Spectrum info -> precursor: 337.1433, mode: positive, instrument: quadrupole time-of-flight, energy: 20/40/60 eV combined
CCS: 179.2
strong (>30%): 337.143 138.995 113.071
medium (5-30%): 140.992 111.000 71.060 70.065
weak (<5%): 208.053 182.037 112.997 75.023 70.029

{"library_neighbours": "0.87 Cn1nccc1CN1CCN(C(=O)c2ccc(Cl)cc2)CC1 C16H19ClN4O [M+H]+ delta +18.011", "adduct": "[M+H]+", "neutral_mass": "336.1353", "formula": "C16H21ClN4O2", "fragments": "138.995 C7H4ClO+; 113.071 C5H9N2O+; 111.000 C6H4Cl+", "name": "1-{2-[4-(2-chlorobenzoyl)piperazin-1-yl]ethyl}imidazolidin-2-one", "smiles": "O=C1NCCN1CCN1CCN(C(=O)c2ccccc2Cl)CC1"}
